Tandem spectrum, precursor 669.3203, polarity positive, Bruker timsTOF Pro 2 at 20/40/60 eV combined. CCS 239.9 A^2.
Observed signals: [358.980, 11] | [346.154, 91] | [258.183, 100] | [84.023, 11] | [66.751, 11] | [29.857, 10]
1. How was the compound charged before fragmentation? [2M+Na]+
2. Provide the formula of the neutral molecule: C16H25N3O2S
3. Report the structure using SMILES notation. CCOC1CC(N(C)C(=O)c2snnc2CC)C12CCCC2
4. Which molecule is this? N-{3-ethoxyspiro[3.4]octan-1-yl}-4-ethyl-N-methyl-1,2,3-thiadiazole-5-carboxamide
